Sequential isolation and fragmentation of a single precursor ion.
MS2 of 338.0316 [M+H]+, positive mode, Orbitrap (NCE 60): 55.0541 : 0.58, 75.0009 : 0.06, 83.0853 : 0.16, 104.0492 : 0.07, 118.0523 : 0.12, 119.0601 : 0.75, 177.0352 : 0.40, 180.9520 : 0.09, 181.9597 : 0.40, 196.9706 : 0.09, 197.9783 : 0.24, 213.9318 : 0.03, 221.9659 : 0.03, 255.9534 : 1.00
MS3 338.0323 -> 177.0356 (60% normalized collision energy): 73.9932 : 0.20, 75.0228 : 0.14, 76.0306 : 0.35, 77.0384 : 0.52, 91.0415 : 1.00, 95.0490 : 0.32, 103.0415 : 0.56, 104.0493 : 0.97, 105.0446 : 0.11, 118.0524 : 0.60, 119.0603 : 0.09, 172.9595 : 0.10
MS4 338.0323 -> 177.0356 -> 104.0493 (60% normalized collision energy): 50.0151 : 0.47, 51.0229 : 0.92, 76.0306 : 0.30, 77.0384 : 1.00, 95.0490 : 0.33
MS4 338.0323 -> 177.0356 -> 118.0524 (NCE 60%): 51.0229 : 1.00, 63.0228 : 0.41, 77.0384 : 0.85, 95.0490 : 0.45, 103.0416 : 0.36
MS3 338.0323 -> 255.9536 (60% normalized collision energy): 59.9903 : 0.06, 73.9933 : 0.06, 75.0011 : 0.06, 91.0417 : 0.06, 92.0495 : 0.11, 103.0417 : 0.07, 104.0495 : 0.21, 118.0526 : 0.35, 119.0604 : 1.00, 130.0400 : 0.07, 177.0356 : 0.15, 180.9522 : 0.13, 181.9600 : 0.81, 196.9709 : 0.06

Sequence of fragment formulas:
C14H17BrN3S+ -(C6H10Br)-> C8H7N3S+ -(CHNS)-> C7H6N2+
C14H17BrN3S+ -(C6H10)-> C8H7BrN3S+
Formula: C14H16BrN3S
Smiles: S=c1[nH]nc(-c2ccccc2Br)n1C1CCCCC1
